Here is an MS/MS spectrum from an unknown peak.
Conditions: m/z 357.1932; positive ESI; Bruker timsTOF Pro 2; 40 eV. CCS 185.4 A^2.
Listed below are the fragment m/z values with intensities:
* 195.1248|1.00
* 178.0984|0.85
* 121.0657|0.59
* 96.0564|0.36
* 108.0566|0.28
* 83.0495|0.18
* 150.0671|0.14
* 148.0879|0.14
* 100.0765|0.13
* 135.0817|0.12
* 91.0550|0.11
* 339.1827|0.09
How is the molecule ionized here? [M+H]+. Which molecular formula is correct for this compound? C19H24N4O3. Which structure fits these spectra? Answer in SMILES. COc1ccccc1CCC(=O)NC1CCOCC1Nc1ccncn1.
